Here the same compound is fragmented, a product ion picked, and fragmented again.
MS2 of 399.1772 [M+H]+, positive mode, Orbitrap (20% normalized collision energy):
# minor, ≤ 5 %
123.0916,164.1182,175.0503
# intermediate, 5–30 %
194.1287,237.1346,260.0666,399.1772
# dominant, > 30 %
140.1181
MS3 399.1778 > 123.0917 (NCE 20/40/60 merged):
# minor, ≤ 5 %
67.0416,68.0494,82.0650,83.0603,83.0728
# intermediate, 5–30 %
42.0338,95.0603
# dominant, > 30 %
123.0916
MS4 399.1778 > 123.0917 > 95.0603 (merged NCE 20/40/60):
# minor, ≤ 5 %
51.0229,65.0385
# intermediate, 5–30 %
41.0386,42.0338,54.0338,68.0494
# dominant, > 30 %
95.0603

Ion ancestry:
C19H23N6O4+ -(C12H12N4O4)-> C7H11N2+ -(C2H4)-> C5H7N2+
Formula: C19H22N6O4
Smiles: Cc1[nH]ncc1CCCNC(=O)CCNC(=O)c1cc2cccc([N+](=O)[O-])c2[nH]1
